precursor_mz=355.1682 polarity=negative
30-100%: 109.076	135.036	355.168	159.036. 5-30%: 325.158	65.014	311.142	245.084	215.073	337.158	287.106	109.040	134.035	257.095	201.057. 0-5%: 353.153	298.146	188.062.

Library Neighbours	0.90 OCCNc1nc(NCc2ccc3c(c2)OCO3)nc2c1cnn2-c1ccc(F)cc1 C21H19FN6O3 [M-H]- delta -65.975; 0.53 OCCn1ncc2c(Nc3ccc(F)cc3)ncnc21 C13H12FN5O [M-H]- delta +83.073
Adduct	[M-H]-
Candidate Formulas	C10H22F6N6O (-1.3 ppm), C18H21FN6O (-1.7 ppm), C13H30ClN4O3P (+3.0 ppm); 30 CHNOPSFCl formulas within 5 ppm
Formula	C18H21FN6O
Fragments	337.158 C18H18FN6-, 325.158 C17H18FN6-, 311.142 C16H16FN6-, 287.106 C13H12FN6O-, 215.073 C11H8FN4-
Smiles	OCCNc1nc(NC2CCCC2)nc2c1cnn2-c1ccc(F)cc1
Instrument	Orbitrap ID-X
Collision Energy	45% (normalized)
